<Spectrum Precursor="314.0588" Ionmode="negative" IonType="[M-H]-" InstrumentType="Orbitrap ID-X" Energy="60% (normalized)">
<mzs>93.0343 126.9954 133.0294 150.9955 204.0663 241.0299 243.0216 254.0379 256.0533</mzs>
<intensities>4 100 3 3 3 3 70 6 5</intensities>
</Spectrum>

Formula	C17H14ClNO3
Smiles	CN1CC(O)=C(c2ccccc2Oc2ccc(Cl)cc2)C1=O
